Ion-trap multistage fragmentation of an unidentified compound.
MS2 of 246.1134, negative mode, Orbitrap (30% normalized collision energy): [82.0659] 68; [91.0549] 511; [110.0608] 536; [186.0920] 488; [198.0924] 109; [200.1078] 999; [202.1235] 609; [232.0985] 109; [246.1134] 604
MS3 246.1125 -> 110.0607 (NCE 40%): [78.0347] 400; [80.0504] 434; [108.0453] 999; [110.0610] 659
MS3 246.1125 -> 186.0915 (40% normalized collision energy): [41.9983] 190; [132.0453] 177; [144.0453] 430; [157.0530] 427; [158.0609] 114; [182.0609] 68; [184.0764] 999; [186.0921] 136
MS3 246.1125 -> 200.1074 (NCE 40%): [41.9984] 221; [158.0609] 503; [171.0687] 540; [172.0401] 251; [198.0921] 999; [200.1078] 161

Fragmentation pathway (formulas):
C14H16NO3- -(C8H8O2)-> C6H8NO-
C14H16NO3- -(C2H4O2)-> C12H12NO-
C14H16NO3- -(CH2O2)-> C13H14NO-
ADDUCT	[M-H]-
FORMULA	C14H17NO3
NAME	1-(2-METHYLBENZOYL)PIPERIDINE-2-CARBOXYLIC ACID
SMILES	Cc1ccccc1C(=O)N1CCCCC1C(=O)O
